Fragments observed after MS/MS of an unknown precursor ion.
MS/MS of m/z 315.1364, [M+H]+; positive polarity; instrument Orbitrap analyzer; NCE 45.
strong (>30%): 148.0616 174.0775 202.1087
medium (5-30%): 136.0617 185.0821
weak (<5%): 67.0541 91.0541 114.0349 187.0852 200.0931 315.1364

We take [M+H]+, so the intact neutral weighs 315.1364 - 1.0073 = 314.1291 Da.
Neutral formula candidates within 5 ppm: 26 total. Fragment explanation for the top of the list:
C15H15FN6O 0.0 ppm, 100%
C8H23N6O3PS +0.4 ppm, 37%
C7H17ClF2N10 -1.0 ppm, 53%
C18H14N6 +3.6 ppm, 99%
C12H16F2N6O2 -3.7 ppm, 96%
Discriminating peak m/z 114.0349: C15H15FN6O explains as C5H5FNO+; C18H14N6 has no candidate.
Fragment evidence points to C15H15FN6O; deviation 0.0 ppm, 11 rings plus double bonds.
Top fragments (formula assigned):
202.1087 C10H12N5+, loss of C5H4FNO
200.0931 C10H10N5+, loss of C5H6FNO
185.0821 C10H9N4+, loss of C5H7FN2O
174.0775 C8H8N5+, loss of C7H8FNO
148.0616 C6H6N5+, loss of C9H10FNO
136.0617 C5H6N5+, loss of C10H10FNO; protonated adenine
67.0541 C5H7+, loss of C10H9FN6O
Fragment-to-structure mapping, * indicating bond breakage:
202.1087 *CC1CCN(c2ncnc3nc[nH]c23)C1
200.0931 *CC1CCN(c2ncnc3nc[nH]c23)C1
174.0775 *CCN(C*)c1ncnc2nc[nH]c12
136.0617 *N(*)c1ncnc2nc[nH]c12
All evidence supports C15H15FN6O with the connectivity Fc1ccc(OCC2CCN(c3ncnc4nc[nH]c34)C2)nc1.
